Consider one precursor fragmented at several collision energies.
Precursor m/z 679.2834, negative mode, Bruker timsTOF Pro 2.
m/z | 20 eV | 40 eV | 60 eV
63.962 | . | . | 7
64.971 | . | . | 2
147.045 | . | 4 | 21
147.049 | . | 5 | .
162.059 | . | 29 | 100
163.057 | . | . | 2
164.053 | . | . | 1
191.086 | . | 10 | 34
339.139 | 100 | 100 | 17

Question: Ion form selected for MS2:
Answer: [2M-H]-
Question: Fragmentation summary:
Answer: 191.086 C7H15N2O2S-, 162.059 C6H12NO2S-, 147.045 C9H7O2-
Question: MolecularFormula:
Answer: C16H24N2O4S
Question: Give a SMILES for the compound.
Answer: CN(C(Cc1ccccc1)C(=O)O)S(=O)(=O)N1CCCCCC1
